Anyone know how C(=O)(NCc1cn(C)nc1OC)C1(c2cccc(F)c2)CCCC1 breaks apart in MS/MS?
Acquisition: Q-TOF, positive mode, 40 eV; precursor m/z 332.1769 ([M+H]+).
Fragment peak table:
97.0766,3|98.0479,2|109.0453,9|113.0714,19|125.0714,100|163.0926,8
CCS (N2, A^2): 174.7
